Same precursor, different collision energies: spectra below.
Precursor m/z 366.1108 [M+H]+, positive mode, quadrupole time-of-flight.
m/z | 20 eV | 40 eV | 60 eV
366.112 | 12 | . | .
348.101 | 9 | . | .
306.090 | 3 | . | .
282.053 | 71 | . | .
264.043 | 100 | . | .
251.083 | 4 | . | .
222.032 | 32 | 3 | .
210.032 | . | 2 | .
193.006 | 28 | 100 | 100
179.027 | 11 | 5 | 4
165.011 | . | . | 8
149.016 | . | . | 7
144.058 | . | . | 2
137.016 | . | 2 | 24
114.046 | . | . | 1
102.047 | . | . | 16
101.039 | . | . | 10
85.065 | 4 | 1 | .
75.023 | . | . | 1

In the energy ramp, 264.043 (C13H11ClNO3+) starts as the base peak and 193.006 (C10H6ClO2+) ends as it.
Q: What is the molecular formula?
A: C18H20ClNO5
Q: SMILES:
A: Cc1c(C(=O)N(CCC(=O)O)C2CCOCC2)oc2ccc(Cl)cc12
